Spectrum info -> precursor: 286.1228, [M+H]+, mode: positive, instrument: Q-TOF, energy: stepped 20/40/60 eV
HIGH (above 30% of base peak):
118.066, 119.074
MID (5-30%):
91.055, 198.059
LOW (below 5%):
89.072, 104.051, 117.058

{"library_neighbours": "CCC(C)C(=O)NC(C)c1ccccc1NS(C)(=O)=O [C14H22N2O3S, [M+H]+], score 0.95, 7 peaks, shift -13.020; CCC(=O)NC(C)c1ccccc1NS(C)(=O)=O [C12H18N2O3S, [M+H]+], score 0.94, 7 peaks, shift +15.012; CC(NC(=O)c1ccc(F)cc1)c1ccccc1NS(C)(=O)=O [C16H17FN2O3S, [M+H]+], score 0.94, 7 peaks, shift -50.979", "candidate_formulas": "C10H13F2N7O (+2.0 ppm), C12H19N3O3S (+2.8 ppm), C8H19N3O8 (-5.9 ppm), C14H17F2NO3 (-7.5 ppm); 29 CHNOPSFCl formulas within 10 ppm", "formula": "C12H19N3O3S", "fragments": "198.059 C9H12NO2S+; 119.074 C8H9N+; 118.066 C8H8N+", "diagnostic_ions": "91.055 = benzyl/tropylium", "rdbe": "5", "groups": "aniline nitrogen, sulfonamide, urea, benzene ring", "smiles": "CCNC(=O)NC(C)c1ccccc1NS(C)(=O)=O"}
